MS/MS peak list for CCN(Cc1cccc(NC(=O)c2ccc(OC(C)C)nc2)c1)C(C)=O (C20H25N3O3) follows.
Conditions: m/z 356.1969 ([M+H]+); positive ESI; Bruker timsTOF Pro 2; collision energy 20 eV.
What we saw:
strong (>30%): 227.082 314.150 272.140
medium (5-30%): 356.198 269.129 315.158
weak (<5%): 314.182 132.045
